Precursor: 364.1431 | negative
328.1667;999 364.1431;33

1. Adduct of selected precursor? [M+Cl]-
2. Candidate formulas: C16H25F2N3S (-0.1 ppm), C18H23N3O3 (-0.7 ppm), C13H24ClN7O (+1.9 ppm); 17 CHNOPSFCl formulas within 5 ppm
3. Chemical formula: C18H23N3O3
4. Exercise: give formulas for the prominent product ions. 328.1667 C18H22N3O3-
5. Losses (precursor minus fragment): ClH (hydrogen chloride) to 328.1667
6. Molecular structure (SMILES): CCn1cc(C2C(C(=O)OC)=C(C)NC3=C2C(=O)CCC3)c(C)n1
7. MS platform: Orbitrap ID-X
8. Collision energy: 15% (normalized)
